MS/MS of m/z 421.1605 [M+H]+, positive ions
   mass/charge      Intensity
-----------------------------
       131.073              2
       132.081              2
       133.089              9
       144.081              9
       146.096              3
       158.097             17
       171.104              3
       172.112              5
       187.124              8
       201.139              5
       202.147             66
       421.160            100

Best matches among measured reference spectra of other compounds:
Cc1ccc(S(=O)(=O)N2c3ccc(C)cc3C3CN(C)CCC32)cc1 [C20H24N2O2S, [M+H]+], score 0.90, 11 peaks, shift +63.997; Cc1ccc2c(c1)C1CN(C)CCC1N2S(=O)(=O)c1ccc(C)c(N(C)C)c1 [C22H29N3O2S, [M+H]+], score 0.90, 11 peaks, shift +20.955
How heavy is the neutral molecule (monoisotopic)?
420.1519
Formulas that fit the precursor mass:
C19H30FO5PS (-0.8 ppm), C20H23F2N4O2P (+1.3 ppm), C21H25FN2O4S (+3.1 ppm), C18H27Cl2FN4O2 (+8.8 ppm); 191 CHNOPSFCl formulas within 10 ppm
Identify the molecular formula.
C21H25FN2O4S
Which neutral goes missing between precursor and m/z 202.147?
C8H8FO4S
Inferred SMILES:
COc1cc(F)c(S(=O)(=O)N2c3ccc(C)cc3C3CN(C)CCC32)cc1OC
Instrument:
Bruker timsTOF Pro 2
CE:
stepped 20/40/60 eV
Collision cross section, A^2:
197.5
